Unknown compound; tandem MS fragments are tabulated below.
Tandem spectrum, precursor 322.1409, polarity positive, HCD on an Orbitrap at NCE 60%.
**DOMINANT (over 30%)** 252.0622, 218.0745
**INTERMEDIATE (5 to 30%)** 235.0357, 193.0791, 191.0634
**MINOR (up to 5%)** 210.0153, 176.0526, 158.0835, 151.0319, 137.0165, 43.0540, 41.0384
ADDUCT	[M+H]+
FORMULA	C16H23N3S2
SMILES	CC(C)CCSc1nc(N)c2c3c(sc2n1)CC(C)CC3
NAME	2-(isopentylsulfanyl)-7-methyl-5,6,7,8-tetrahydro[1]benzothieno[2,3-d]pyrimidin-4-ylamine
